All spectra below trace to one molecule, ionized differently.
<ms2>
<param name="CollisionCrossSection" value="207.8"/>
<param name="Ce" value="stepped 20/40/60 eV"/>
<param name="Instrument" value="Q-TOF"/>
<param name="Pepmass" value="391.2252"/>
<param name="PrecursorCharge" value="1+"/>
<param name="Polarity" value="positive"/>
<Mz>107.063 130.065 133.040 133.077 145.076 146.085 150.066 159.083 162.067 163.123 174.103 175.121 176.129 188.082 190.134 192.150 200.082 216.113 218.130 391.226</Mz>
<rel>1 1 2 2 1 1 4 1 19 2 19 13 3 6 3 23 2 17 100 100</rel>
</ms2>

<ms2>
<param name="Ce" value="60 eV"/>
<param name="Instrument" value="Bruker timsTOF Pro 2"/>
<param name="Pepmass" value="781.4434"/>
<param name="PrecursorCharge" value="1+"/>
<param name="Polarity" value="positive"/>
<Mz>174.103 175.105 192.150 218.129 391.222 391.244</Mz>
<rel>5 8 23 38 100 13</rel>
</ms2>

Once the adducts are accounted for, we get 390.2179 from 391.2252 as [M+H]+; 390.2181 from 781.4434 as [2M+H]+.
Composition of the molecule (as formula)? C22H26N6O. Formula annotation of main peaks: from the [M+H]+ precursor, 218.130 C12H16N3O+, 216.113 C12H14N3O+, 192.150 C11H18N3+, 174.103 C10H12N3+, 162.067 C8H8N3O+. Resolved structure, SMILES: Cn1cc(-c2ccccc2)c(NC(=O)NCc2ccnc(N3CCCCC3)c2)n1. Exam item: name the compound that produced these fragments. 3-(1-methyl-4-phenyl-1H-pyrazol-3-yl)-1-{[2-(piperidin-1-yl)pyridin-4-yl]methyl}urea.
